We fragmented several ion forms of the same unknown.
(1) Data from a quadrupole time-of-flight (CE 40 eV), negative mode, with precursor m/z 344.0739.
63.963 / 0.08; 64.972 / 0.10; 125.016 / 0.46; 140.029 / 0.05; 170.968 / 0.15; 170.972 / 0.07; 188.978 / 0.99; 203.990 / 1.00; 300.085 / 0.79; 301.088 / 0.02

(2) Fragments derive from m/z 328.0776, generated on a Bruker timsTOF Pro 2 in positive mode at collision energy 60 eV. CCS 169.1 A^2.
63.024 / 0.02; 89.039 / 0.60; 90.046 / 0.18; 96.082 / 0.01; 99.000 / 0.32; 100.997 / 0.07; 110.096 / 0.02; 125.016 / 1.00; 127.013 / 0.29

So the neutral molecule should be 345.0812 from 344.0739 as [M-H]-; 345.0809 from 328.0776 as [M+H-H2O]+.
1. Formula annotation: C15H20ClNO4S
2. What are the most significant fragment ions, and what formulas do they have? from the [M-H]- precursor, 300.085 C14H19ClNO2S-; 203.990 C7H7ClNO2S-; 188.978 C7H6ClO2S-; 170.968 C7H4ClOS-; 125.016 C7H6Cl-
3. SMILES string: OC(=O)CCC1CCCN(S(=O)(=O)c2cc(Cl)ccc2C)C1
